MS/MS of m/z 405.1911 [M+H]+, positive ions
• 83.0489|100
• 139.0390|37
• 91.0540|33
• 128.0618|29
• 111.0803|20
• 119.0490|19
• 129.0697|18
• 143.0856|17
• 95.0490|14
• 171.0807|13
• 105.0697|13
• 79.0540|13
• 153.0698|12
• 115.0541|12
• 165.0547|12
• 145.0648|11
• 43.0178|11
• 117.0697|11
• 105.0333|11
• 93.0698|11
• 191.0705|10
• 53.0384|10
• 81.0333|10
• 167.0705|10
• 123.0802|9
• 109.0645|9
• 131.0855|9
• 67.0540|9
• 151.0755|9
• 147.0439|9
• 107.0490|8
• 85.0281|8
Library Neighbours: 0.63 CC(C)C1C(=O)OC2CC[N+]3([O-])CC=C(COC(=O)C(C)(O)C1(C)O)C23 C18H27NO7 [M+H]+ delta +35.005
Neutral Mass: 404.1835
Formula: C22H28O7
Class: Furofurans
Np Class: Polyketides; Linear polyketides; Linear polyenes
Smiles: COc1cc(=O)oc(C=CC=CC=CC2OC3OC(C)C(C)(O)C3(C)C2O)c1C
Name: Asteltoxin C
Reported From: Pochonia bulbillosa
Instrument: Orbitrap ID-X
Collision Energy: NCE 60%
